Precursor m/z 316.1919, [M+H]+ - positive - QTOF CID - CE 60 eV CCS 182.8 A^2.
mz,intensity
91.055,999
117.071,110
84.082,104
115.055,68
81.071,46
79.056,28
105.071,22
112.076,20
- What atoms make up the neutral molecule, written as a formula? C19H25NO3
- Formula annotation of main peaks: 117.071 C9H9+, 115.055 C9H7+, 91.055 C7H7+, 84.082 C5H10N+, 81.071 C6H9+
- Diagnostic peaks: 91.055 = benzyl/tropylium
- Assigned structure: CC1(C(=O)O)CCN(C(=O)C2CCC(c3ccccc3)CC2)C1
